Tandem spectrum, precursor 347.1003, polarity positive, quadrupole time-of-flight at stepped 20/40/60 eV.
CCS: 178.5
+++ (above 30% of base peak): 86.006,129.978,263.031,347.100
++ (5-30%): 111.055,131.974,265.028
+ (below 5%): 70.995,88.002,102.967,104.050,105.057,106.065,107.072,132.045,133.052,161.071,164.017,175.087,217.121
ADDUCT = [M+H]+
FORMULA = C16H18N4OS2
SMILES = Cc1csc(Sc2ccc(NC(=O)N(C)CCC#N)c(C)c2)n1
